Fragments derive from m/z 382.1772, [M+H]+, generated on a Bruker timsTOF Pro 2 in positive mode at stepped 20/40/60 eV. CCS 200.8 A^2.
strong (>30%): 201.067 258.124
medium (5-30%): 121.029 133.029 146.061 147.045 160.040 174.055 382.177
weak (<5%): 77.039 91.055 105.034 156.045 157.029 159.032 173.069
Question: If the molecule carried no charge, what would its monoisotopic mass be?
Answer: 381.1689
Question: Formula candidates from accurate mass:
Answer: C21H23N3O4 (+2.8 ppm), C16H29FNO6P (-4.5 ppm), C17H27F3NO3P (+4.9 ppm), C11H24ClF4N7O (+8.5 ppm); 76 CHNOPSFCl formulas within 10 ppm
Question: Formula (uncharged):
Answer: C21H23N3O4
Question: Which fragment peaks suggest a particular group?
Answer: 105.034 = benzoyl; 77.039 = phenyl
Question: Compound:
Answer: N-[2-(4-methoxyphenoxy)propyl]-2-[(1-methyl-1H-pyrazol-4-yl)oxy]benzamide
Question: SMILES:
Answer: COc1ccc(OC(C)CNC(=O)c2ccccc2Oc2cnn(C)c2)cc1
